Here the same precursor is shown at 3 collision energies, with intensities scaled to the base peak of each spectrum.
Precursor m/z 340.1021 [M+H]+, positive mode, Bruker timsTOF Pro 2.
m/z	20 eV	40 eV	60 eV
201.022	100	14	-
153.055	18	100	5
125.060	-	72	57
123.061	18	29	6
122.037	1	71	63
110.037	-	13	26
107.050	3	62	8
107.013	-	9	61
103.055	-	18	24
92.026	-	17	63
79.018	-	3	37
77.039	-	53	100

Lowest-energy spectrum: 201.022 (C8H9O4S+) on top. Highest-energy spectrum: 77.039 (C6H5+) on top.
Annotate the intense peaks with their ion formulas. 201.022 C8H9O4S+, 125.060 C7H9O2+, 123.061 C8H8F+, 107.050 C7H7O+, 103.055 C8H7+, 92.026 C6H4O+, 77.039 C6H5+. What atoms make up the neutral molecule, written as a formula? C16H18FNO4S. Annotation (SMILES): COc1ccc(S(=O)(=O)NCCc2ccc(F)cc2)c(OC)c1. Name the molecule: N-[2-(4-fluorophenyl)ethyl]-2,4-dimethoxybenzene-1-sulfonamide.
